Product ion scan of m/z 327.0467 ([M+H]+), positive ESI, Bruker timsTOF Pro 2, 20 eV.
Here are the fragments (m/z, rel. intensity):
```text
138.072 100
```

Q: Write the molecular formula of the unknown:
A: C15H13Cl2FN2O
Q: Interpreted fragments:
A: 138.072 C8H9FN+
Q: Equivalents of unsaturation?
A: 9
Q: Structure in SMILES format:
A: CC(Nc1ccc(F)cc1)C(=O)Nc1ccc(Cl)cc1Cl
